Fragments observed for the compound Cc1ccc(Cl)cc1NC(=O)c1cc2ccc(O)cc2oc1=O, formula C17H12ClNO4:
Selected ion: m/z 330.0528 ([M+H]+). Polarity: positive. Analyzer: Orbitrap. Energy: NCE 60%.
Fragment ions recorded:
89.0381 | 0.05; 105.0331 | 0.33; 161.0231 | 0.09; 189.0184 | 0.06; 207.0288 | 1.00
